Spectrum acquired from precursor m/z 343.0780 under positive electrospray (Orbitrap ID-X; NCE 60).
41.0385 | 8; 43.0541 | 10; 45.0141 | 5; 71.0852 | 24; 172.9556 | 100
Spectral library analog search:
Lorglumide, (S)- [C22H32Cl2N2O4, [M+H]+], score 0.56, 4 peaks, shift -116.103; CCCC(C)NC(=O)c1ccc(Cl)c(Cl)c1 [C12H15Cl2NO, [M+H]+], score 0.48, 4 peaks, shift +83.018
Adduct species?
[M+H-H2O]+
Identify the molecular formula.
C14H19BCl2N2O4
Anyone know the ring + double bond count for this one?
6
Chemical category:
Benzoic acids and derivatives
Top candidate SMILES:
CC(C)CC(NC(=O)CNC(=O)c1cc(Cl)ccc1Cl)B(O)O
Which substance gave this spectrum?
Ixazomib
